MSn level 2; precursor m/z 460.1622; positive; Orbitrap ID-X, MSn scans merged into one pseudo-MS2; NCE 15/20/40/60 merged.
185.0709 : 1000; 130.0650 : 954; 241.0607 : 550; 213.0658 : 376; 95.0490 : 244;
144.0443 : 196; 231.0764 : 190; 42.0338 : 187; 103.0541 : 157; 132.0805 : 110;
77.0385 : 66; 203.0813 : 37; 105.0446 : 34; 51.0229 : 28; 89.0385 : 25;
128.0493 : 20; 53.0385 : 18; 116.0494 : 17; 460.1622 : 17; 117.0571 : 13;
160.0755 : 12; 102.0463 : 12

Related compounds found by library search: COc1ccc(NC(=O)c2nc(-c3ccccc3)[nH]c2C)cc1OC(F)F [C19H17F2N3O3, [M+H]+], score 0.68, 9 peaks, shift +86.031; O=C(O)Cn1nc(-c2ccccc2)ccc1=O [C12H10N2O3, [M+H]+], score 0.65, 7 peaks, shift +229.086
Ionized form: [M+H]+
Calculate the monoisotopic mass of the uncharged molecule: 459.1543
Possible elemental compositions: C26H31Cl2NS (-1.1 ppm), C24H21N5O5 (+1.4 ppm), C22H26N3O6P (-2.2 ppm), C12H27ClF4N7O3P (+2.5 ppm), C21H25ClF3N3O3 (+2.8 ppm); 123 CHNOPSFCl formulas within 5 ppm
Neutral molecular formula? C24H21N5O5
Peak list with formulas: 241.0607 C13H9N2O3+; 185.0709 C11H9N2O+; 130.0650 C9H8N+
Is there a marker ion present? 77.0385 = phenyl
Canonical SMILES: CC1(c2cccc(CNC(=O)CN3C(=O)Cn4c(cc5ccccc54)C3=O)c2)NC(=O)NC1=O
